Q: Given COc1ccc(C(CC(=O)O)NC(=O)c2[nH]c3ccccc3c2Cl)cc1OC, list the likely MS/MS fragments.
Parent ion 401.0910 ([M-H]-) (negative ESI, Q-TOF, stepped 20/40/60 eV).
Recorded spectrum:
> (133.016 3)
> (150.012 75)
> (193.017 100)
> (207.066 5)
> (341.070 8)
> (357.101 3)
> (401.092 57)
Collision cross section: 198.7
